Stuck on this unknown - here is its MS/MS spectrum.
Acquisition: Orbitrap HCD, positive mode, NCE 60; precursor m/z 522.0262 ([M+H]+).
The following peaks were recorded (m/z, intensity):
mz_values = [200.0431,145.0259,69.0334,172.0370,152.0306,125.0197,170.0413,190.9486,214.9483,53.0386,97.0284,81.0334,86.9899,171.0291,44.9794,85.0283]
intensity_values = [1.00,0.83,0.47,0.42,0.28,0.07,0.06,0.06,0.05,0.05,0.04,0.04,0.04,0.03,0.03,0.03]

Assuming [M+H]+, subtracting the adduct gives 522.0262 - 1.0073 = 521.0189 Da for the neutral.
Elemental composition C20H16Cl2F3N3O4S (-0.3 ppm, RDBE 12), picked from 289 formulas within 5 ppm.
Subformula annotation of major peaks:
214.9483 C9H5Cl2S+, loss of C11H12F3N3O4
200.0431 C8H5F3N3+, loss of C12H12Cl2O4S
190.9486 C7H5Cl2S+, loss of C13H12F3N3O4
97.0284 C5H5O2+, loss of C15H12Cl2F3N3O2S
81.0334 C5H5O+, loss of C15H12Cl2F3N3O3S
69.0334 C4H5O+, loss of C16H12Cl2F3N3O3S
53.0386 C4H5+, loss of C16H12Cl2F3N3O4S
Cleavage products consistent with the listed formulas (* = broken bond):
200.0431 *n1cc(-c2cc(F)c(F)c(F)c2)nn1
190.9486 *C(*)Sc1ccc(Cl)c(Cl)c1
Formula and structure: C20H16Cl2F3N3O4S; OCC1OC(Sc2ccc(Cl)c(Cl)c2)C(O)C(n2cc(-c3cc(F)c(F)c(F)c3)nn2)C1O
Assign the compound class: Azoles / Triazoles
